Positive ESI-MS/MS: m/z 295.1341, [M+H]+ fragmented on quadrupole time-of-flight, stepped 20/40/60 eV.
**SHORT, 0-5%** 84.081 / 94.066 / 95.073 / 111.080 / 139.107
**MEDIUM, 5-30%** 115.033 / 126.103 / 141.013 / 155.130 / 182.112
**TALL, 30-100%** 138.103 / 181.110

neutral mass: 294.1263
formula: C12H18N6OS
precursor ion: C12H19N6OS+
smiles: n1nc(CNC(=O)Nc2nc(C)cs2)n(C)c1C(C)C
